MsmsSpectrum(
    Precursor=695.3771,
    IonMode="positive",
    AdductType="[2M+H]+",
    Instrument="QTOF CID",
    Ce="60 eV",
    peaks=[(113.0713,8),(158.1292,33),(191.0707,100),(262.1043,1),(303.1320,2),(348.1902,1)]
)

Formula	C18H25N3O4
Smiles	C1CN(C(=O)c2ccc3c(c2O)OC(C)(C)C3)CCN1C(=O)N(C)C
